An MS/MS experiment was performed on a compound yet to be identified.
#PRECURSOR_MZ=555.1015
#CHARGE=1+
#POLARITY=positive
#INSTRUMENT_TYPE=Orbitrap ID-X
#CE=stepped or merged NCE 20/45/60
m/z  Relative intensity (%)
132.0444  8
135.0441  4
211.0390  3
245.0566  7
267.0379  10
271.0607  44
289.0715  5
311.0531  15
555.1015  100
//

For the [M+Na]+ case the neutral comes to 555.1015 - 22.9892 = 532.1123 Da.
My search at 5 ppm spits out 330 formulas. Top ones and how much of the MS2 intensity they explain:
C23H17ClN10O4 0.0 ppm, 100%
C22H17N10O5P +0.3 ppm, 100%
C20H20N8O8S -0.4 ppm, 100%
C27H20N2O10 +0.9 ppm, 100%
Fragment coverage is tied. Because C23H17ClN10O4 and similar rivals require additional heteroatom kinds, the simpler C27H20N2O10 is chosen (+0.9 ppm; RDBE 19).
Key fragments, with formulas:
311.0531 C15H12NaO6+, loss of C12H8N2O4
289.0715 C15H13O6+, loss of C12H7N2NaO4
271.0607 C15H11O5+, loss of C12H9N2NaO5
267.0379 C12H8N2NaO4+, loss of C15H12O6
211.0390 C13H7O3+, loss of C14H13N2NaO7
135.0441 C8H7O2+, loss of C19H13N2NaO8; methylenedioxybenzyl or methoxybenzoyl
132.0444 C8H6NO+, loss of C19H14NNaO9
The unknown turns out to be Dethiosecoemestrin; its formula is C27H20N2O10 and its SMILES is COc1ccc(C(=O)OC2C=COC=C3C=C4C(=O)N(C)C(=O)C(=O)N4C32)cc1Oc1cc(C=O)ccc1O.
Stereoisomers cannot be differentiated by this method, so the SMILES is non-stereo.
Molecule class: Benzene and substituted derivatives / Diphenylethers
